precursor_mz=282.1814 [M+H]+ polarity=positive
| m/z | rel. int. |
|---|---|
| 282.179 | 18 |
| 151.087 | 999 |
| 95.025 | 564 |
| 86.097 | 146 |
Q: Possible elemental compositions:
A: C14H23N3O3 (+0.6 ppm), C12H28NO4P (-5.2 ppm), C13H28ClNO3 (-5.9 ppm); 11 CHNOPSFCl formulas within 10 ppm
Q: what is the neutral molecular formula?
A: C14H23N3O3
Q: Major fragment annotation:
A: 151.087 C8H11N2O+, 95.025 C4H3N2O+, 86.097 C5H12N+
Q: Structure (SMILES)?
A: CCCC(C)(NC(=O)c1cnn(C(C)(C)C)c1)C(=O)O
Q: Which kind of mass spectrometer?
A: Bruker timsTOF Pro 2
Q: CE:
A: 20 eV
Q: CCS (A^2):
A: 170.8
